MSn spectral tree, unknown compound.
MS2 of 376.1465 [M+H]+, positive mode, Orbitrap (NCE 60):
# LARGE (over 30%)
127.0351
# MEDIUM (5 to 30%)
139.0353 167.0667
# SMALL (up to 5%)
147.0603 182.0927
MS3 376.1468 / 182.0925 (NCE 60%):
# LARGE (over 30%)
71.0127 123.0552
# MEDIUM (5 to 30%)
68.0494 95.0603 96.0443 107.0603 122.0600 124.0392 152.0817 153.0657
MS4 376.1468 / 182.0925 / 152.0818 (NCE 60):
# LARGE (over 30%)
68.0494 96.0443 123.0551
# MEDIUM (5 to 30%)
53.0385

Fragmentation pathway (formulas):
C19H20F2N3O3+, minus C11H8F2O gives C8H12N3O2+, minus CH2O gives C7H10N3O+
1. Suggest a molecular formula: C19H19F2N3O3
2. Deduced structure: O=C(NCc1nc2c(c(=O)[nH]1)COCC2)C1(c2c(F)cccc2F)CCC1
